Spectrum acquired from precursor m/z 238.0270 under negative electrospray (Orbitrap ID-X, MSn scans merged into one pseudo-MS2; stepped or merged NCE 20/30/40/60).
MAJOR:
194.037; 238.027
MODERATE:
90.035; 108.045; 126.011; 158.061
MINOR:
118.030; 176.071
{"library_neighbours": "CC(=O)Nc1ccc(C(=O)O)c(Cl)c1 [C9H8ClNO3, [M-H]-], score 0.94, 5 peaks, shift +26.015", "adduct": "[M-H]-", "formula": "C11H10ClNO3", "neutral_losses": "CO2 (carbon dioxide) to 194.037", "smiles": "O=C(O)c1ccc(NC(=O)C2CC2)cc1Cl"}
